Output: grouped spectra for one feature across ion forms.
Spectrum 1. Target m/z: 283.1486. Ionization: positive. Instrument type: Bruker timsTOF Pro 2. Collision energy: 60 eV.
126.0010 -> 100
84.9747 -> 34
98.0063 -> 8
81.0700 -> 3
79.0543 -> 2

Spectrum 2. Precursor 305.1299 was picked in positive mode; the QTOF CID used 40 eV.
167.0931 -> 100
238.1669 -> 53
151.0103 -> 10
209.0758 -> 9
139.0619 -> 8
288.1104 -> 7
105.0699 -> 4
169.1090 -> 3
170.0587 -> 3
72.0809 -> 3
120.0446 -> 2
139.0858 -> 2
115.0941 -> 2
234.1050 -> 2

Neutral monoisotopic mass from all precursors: 282.1413 from 283.1486 as [M+H]+, 282.1407 from 305.1299 as [M+Na]+.
{"formula": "C14H22N2O2S", "fragments": "from the [M+H]+ precursor, 126.0010 C5H4NOS+, 98.0063 C4H4NS+", "smiles": "C(=O)(NCC1CCOC1C(C)(C)C)c1csnc1C"}
